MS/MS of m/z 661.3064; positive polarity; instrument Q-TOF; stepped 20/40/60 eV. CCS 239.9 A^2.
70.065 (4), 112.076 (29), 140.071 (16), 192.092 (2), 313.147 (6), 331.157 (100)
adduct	[2M+H]+
formula	C17H19FN4O2
precursor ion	C34H39F2N8O4+
fragments	331.157 C17H20FN4O2+, 140.071 C7H10NO2+, 112.076 C6H10NO+
groups	amide; benzene ring; pyrrolidine; pyrazole; aryl fluoride
smiles	CC(=O)N1CCCC1C(=O)Nc1cc(C)n(-c2cccc(F)c2)n1
